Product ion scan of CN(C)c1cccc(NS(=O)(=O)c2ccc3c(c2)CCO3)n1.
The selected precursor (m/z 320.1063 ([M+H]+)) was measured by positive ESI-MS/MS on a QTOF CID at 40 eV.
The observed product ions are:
| Mass | abundance |
| :-: | :-: |
| 91.0421 | 37 |
| 94.0530 | 53 |
| 108.0687 | 999 |
| 122.0718 | 142 |
| 137.0952 | 183 |
| 239.1061 | 23 |
Ion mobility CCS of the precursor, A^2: 173.0
